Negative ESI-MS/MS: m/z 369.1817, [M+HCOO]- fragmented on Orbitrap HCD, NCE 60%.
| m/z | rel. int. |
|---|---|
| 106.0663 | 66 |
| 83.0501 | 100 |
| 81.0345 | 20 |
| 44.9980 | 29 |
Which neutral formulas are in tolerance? C20H24N2O2 (-0.9 ppm), C15H25ClN6 (+1.8 ppm), C13H24N8S (-3.0 ppm); 13 CHNOPSFCl formulas within 5 ppm
From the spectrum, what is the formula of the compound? C20H24N2O2
Connectivity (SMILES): Cc1cccc(NC(=O)CCCCC(=O)Nc2cccc(C)c2)c1
